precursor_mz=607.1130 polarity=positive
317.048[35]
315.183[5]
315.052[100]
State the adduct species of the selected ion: [2M+Na]+. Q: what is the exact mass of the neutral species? 292.0615. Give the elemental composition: C14H13ClN2O3. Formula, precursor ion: C28H26Cl2N4NaO6+. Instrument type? Bruker timsTOF Pro 2. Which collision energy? stepped 20/40/60 eV. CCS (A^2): 244.2.
